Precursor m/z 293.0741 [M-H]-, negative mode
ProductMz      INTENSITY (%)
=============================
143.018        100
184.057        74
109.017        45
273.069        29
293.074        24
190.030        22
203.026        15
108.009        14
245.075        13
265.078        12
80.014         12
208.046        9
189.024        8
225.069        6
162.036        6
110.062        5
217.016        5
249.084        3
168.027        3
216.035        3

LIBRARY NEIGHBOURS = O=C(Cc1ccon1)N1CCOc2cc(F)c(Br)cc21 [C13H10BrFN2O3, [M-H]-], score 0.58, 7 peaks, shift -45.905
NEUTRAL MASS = 294.0816
FORMULA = C14H12F2N2O3
SMILES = C(=O)(Cc1ccon1)N1CC(C)Oc2cc(F)c(F)cc21
INSTRUMENT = Bruker timsTOF Pro 2
COLLISION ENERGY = stepped 20/40/60 eV
CCS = 170.0
